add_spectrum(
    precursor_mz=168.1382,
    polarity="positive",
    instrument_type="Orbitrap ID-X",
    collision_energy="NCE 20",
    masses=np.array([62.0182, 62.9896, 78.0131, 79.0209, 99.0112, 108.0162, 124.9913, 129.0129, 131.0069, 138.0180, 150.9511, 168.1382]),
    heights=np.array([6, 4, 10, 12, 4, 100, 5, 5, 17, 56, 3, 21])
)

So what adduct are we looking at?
[M+H-H2O]+
Neutral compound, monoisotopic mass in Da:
185.1416
Molecular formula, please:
C10H19NO2
Proposed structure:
CC(C)CN1CCC(C(=O)O)CC1
